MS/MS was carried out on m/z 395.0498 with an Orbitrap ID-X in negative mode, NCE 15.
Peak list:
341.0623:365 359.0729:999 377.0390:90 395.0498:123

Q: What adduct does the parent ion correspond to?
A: [M+Cl]-
Q: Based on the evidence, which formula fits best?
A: C14H19BCl2N2O4
Q: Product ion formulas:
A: 359.0729 C14H18BCl2N2O4-, 341.0623 C14H16BCl2N2O3-
Q: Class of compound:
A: Benzenoids > Benzene and substituted derivatives > Benzoic acids and derivatives
Q: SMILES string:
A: CC(C)CC(NC(=O)CNC(=O)c1cc(Cl)ccc1Cl)B(O)O
Q: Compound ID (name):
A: Ixazomib
